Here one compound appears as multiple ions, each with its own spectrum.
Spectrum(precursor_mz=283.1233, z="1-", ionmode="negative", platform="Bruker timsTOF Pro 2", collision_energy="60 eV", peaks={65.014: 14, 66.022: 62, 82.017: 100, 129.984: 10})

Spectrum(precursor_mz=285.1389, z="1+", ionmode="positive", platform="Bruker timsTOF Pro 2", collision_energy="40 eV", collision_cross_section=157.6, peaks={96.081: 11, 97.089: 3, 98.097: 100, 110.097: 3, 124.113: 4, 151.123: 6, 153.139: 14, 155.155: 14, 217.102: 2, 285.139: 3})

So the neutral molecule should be 284.1306 from 283.1233 as [M-H]-, 284.1316 from 285.1389 as [M+H]+.
Formula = C12H20N4O2S
Fragments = from the [M+H]+ precursor, 155.155 C9H19N2+, 153.139 C9H17N2+, 151.123 C9H15N2+, 98.097 C6H12N+, 96.081 C6H10N+
Smiles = CC1CN2CCCCC2CN1S(=O)(=O)c1ncc[nH]1
